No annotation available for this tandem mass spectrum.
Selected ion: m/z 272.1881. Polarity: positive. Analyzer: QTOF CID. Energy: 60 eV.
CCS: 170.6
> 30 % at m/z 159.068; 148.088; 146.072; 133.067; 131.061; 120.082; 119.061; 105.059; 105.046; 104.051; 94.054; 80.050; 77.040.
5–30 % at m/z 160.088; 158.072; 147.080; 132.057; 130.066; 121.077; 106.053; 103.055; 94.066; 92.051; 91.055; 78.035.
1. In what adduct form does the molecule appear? [M+H]+
2. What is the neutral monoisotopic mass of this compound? 271.1797
3. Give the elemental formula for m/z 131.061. C8H7N2+
4. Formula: C15H21N5
5. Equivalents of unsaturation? 8
6. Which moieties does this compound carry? aniline nitrogen; pyrazole; pyrimidine
7. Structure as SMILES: Cc1nccc(Nc2cnn(CC(C)C)c2C2CC2)n1
